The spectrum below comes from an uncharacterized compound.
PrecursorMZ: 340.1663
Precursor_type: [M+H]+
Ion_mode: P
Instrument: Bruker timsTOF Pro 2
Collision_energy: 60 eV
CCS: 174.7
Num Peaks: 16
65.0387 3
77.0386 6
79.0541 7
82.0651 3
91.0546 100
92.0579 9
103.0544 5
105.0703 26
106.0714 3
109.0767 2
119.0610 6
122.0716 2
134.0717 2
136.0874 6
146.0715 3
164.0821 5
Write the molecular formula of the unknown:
C19H21N3O3
Functional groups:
amide; alcohol; benzene ring; furan; pyrazole
Structure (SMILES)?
Cc1occc1-c1cc(NC(=O)CCc2ccccc2)n(CCO)n1
